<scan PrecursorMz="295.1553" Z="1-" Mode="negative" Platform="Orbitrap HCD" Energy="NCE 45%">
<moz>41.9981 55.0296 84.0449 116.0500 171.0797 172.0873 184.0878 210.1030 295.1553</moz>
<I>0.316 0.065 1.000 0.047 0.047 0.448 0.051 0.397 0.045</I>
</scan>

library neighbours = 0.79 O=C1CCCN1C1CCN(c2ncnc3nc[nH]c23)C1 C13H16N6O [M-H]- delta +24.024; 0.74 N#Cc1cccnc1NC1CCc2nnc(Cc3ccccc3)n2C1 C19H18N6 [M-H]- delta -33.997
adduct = [M-H]-
neutral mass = 296.1637
formula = C17H20N4O
fragments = 210.1030 C13H12N3-; 184.0878 C11H10N3-; 172.0873 C10H10N3-; 171.0797 C10H9N3-; 84.0449 C4H6NO-; 41.9981 CNO-
smiles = O=C(NC1CCc2nnc(Cc3ccccc3)n2C1)C1CC1
